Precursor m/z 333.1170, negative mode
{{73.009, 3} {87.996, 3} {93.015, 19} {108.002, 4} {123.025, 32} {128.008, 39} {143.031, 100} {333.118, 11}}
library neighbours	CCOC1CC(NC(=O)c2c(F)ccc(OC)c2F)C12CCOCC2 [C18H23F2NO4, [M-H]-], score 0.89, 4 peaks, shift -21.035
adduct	[M-H]-
candidate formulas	C16H16F2N4O2 (+0.4 ppm), C18H20ClFN2O (-1.6 ppm), C10H22Cl2F2N6 (-2.5 ppm), C15H24Cl2N2O2 (+8.4 ppm); 68 CHNOPSFCl formulas within 10 ppm
formula	C16H16F2N4O2
fragments	143.031 C7H5F2O-, 123.025 C7H4FO-
smiles	c1(OC)cc(F)c(C(=O)Nc2cncnc2N2CCCC2)c(F)c1
instrument	Bruker timsTOF Pro 2
collision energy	20/40/60 eV combined
ccs	179.0
